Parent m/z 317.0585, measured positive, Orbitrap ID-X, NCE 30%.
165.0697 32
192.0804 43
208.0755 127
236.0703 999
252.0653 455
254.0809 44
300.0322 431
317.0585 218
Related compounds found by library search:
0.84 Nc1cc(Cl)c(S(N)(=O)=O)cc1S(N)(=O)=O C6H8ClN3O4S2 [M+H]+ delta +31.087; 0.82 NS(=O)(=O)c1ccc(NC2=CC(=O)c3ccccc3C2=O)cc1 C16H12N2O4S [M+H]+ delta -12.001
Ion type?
[M+H]+
Formula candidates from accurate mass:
C14H14ClFO5 (-0.5 ppm), C15H12N2O4S (-1.8 ppm), C13H6F2N6O2 (-2.6 ppm), C17H13ClO4 (+3.1 ppm); 41 CHNOPSFCl formulas within 5 ppm
Formula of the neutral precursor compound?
C15H12N2O4S
What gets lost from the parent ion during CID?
H3N (ammonia) to 300.0322
Proposed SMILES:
c1cc(S(N)(=O)=O)ccc1Nc1cc(=O)oc2ccccc12
